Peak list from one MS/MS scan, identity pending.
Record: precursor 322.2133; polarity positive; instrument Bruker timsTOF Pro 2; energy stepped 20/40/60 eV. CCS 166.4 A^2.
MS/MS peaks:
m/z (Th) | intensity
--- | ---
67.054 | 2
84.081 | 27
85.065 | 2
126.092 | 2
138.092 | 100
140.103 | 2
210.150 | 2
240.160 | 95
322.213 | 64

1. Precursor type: [M+H]+
2. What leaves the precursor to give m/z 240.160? C4H6N2
3. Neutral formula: C17H27N3O3
4. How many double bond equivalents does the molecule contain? 6
5. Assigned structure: Cc1nccn1CC1CCCN1C(=O)CCOC1CCOCC1
6. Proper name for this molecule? 1-{2-[(2-methyl-1H-imidazol-1-yl)methyl]pyrrolidin-1-yl}-3-(oxan-4-yloxy)propan-1-one
